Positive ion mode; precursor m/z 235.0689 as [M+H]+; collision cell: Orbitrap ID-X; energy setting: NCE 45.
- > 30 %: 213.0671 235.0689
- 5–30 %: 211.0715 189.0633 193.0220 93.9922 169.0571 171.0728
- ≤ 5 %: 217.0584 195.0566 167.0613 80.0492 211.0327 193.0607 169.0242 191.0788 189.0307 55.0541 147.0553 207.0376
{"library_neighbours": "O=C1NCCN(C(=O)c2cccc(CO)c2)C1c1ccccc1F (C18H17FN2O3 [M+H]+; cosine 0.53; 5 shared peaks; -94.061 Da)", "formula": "C9H9F3N2O2", "fragments": "217.0584 C9H8F3N2O+; 195.0566 C9H8FN2O2+; 193.0220 C6H4F3N2O2+; 189.0633 C8H8F3N2+; 171.0728 C8H9F2N2+; 169.0571 C8H7F2N2+; 167.0613 C8H8FN2O+; 93.9922 C4NO2+", "smiles": "n12c(nc(C(F)(F)F)c1C(=O)O)CCCC2"}
